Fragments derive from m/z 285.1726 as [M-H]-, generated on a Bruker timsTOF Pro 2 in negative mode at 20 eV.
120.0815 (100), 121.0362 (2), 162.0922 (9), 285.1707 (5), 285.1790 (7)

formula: C16H22N4O
fragments: 162.0922 C10H12NO-, 120.0815 C8H10N-
smiles: Cc1cccc(NC(=O)CC(C)Nc2cnn(C)c2)c1C
name: N-(2,3-dimethylphenyl)-3-[(1-methyl-1H-pyrazol-4-yl)amino]butanamide
